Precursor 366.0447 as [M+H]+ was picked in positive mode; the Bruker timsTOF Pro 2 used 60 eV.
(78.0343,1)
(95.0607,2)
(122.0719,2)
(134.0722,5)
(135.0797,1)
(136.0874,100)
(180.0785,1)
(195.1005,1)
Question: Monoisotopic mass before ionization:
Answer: 365.0375
Question: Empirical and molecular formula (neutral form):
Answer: C15H16BrN3O3
Question: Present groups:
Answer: ester; methoxy; benzene ring; aryl bromide
Question: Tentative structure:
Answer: COC(=O)C1CCc2nnc(COc3ccc(Br)cc3)n2C1
